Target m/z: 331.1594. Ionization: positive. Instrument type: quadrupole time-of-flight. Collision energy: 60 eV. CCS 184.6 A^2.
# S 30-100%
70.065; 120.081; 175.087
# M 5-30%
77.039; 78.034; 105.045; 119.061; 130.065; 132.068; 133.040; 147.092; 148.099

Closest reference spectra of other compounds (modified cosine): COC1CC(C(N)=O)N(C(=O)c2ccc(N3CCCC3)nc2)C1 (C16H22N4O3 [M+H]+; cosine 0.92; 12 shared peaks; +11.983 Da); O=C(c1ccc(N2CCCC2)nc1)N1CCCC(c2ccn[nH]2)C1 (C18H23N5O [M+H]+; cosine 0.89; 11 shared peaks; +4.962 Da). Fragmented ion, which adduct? [M+H]+. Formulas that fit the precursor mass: C17H22N4OS (+2.1 ppm), C16H26O5S (+6.1 ppm), C12H28FN2O3PS (-6.4 ppm), C13H28ClFN2O2S (-6.9 ppm), C17H19FN4O2 (+8.8 ppm); 45 CHNOPSFCl formulas within 10 ppm. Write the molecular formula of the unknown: C17H22N4OS. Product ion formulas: 175.087 C10H11N2O+, 148.099 C9H12N2+, 147.092 C9H11N2+, 78.034 C5H4N+, 70.065 C4H8N+. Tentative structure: C1CCCN1c1ccc(C(=O)N(C)Cc2csc(CC)n2)cn1.
